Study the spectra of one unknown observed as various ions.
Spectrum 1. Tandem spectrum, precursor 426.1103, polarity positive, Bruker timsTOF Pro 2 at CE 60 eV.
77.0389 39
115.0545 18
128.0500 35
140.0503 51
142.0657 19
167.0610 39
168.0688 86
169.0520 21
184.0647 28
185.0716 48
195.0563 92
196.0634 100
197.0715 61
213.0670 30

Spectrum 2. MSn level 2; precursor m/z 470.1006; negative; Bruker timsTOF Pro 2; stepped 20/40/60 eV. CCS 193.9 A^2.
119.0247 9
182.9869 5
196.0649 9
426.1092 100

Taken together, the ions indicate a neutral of 425.1030 from 426.1103 as [M+H]+; 425.1024 from 470.1006 as [M+HCOO]-.
formula: C19H18F3N3O3S
fragments: from the [M+HCOO]- precursor, 426.1092 C19H19F3N3O3S-, 182.9869 C6H3N2O3S-, 119.0247 C6H3N2O-
smiles: C1CC(C(F)(F)F)C(C)(C)N1S(=O)(=O)c1cnc2onc(-c3ccccc3)c2c1
